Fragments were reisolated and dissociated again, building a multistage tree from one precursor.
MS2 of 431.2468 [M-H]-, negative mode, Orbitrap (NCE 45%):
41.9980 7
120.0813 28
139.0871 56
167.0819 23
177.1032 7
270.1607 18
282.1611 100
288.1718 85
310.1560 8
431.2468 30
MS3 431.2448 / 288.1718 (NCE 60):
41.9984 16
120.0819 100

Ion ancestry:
C26H31N4O2-, minus C10H9N gives C16H22N3O2-
Neutral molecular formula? C26H32N4O2. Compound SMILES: Cc1cc(C)cc(NC(=O)CN2CCC(C(=O)NCCc3c[nH]c4ccccc34)CC2)c1.
